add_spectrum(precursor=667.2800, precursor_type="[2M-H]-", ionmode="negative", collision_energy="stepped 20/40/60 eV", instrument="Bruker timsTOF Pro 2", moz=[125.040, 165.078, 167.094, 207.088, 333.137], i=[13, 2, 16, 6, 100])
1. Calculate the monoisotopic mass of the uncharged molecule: 334.1441
2. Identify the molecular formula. C16H19FN4O3
3. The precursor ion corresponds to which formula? C32H37F2N8O6-
4. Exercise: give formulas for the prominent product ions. 333.137 C16H18FN4O3-, 207.088 C9H11N4O2-, 167.094 C7H11N4O-, 125.040 C7H6FO-
5. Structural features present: amide; benzene ring; piperidine; aryl fluoride
6. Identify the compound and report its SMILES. Cc1ccc(F)c(OCC(=O)N2CCC(c3nc(=O)[nH][nH]3)CC2)c1
